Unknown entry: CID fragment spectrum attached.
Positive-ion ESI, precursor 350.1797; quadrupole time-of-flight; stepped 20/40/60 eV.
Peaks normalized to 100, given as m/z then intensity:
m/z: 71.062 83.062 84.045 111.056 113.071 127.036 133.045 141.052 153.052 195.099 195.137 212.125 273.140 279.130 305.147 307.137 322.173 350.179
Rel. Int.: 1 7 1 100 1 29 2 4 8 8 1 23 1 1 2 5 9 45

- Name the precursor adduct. [M+H]+
- What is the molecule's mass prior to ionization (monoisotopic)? 349.1714
- Give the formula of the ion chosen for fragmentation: C17H22F2N5O+
- Dominant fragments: 307.137 C15H17F2N4O+; 212.125 C12H16F2N+; 195.099 C12H13F2+; 153.052 C9H7F2+; 127.036 C7H5F2+
- Which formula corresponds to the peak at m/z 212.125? C12H16F2N+
- Which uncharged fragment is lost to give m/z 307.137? C2H5N
- Molecular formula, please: C17H21F2N5O
- Unsaturation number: 9
- Substructure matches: amide; primary amine; benzene ring; pyrrolidine; aryl fluoride
- Structure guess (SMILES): CC1(Cc2ccc(F)c(F)c2)CCCN1C(=O)c1cn(CCN)nn1
